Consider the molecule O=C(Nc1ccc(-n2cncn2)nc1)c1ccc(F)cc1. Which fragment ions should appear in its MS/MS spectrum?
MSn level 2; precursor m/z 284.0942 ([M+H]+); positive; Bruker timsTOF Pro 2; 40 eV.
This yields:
[94.0289,14]
[123.0243,70] C7H4FO+
[136.0511,23]
[160.0561,32]
[161.0498,14]
[187.0672,18] C11H8FN2+
[215.0621,100] C12H8FN2O+
[257.0841,81]
